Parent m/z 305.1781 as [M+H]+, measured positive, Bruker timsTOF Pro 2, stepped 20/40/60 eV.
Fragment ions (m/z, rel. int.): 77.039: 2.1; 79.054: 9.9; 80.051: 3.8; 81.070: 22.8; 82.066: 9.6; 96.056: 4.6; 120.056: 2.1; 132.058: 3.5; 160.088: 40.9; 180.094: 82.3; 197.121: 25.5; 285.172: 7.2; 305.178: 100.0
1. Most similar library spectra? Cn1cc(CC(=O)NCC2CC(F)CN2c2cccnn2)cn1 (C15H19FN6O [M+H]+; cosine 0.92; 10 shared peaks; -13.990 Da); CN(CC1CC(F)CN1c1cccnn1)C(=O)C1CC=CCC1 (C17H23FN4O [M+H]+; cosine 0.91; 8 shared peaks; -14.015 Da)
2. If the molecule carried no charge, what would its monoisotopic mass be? 304.1699
3. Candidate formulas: C16H21FN4O (+2.9 ppm), C15H26ClFN2O (-3.1 ppm), C15H25FO5 (+7.3 ppm); 17 CHNOPSFCl formulas within 10 ppm
4. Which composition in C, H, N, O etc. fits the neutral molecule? C16H21FN4O
5. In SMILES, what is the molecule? N(CC1CC(F)CN1c1cccnn1)C(=O)C1CC=CCC1
6. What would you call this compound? N-{[(2S,4S)-4-fluoro-1-(pyridazin-3-yl)pyrrolidin-2-yl]methyl}cyclohex-3-ene-1-carboxamide
